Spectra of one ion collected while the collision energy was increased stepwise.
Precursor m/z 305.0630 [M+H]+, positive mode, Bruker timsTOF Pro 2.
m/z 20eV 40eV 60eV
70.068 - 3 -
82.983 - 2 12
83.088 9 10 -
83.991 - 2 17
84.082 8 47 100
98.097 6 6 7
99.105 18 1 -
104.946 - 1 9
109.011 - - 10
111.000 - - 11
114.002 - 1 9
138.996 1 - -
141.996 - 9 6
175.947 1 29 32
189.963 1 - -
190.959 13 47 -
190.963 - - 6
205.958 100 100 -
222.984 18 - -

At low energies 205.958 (C5H4NO4S2+) dominates the spectrum; 84.082 (C5H10N+) does so at high energies.
Which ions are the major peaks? 222.984 C5H7N2O4S2+, 205.958 C5H4NO4S2+, 190.959 C4H3N2O3S2+, 175.947 C4H2NO3S2+, 99.105 C6H13N+, 84.082 C5H10N+, 83.991 C3H2NS+, 82.983 C3HNS+. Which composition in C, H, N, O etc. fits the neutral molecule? C11H16N2O4S2. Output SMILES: CCC1(CNS(=O)(=O)c2csnc2C(=O)OC)CC1.
